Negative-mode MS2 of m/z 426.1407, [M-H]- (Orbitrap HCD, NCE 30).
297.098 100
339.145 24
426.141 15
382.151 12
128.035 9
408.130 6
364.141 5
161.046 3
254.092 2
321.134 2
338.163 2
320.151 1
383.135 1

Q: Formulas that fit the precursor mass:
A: C18H29ClF2NO4P (-2.6 ppm), C20H21N5O6 (-2.8 ppm), C14H24F6N3O3P (+4.7 ppm); 88 CHNOPSFCl formulas within 5 ppm
Q: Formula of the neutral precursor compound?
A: C20H21N5O6
Q: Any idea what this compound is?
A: Pemetrexed (disodium hemipenta
Q: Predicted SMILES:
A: NC1=NC(=O)C2C(CCc3ccc(C(=O)NC(CCC(=O)O)C(=O)O)cc3)=CN=C2N1
